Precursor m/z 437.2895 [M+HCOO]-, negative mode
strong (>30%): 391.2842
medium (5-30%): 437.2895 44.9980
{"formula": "C24H40O4", "fragments": "391.2842 C24H39O4-, 44.9980 CHO2-", "neutral_losses": "CH2O2 (formic acid from the adduct) to 391.2842", "np_class": "Terpenoids / Steroids / Cholane steroids", "smiles": "C1CC2C3CC(O)C4CC(O)CCC4(C)C3CCC2(C)C1C(C)CCC(=O)O", "name": "Hyodeoxycholic acid", "reported_from": "Mus musculus, Ginkgo biloba", "instrument": "Orbitrap ID-X", "collision_energy": "NCE 15%"}
